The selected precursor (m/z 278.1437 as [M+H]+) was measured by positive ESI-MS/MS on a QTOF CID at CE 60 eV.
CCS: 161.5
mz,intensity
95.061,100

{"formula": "C13H19N5S", "precursor_ion": "C13H20N5S+", "fragments": "95.061 C5H7N2+", "smiles": "C1C(C)N(c2nccs2)CCN1Cc1cnn(C)c1"}
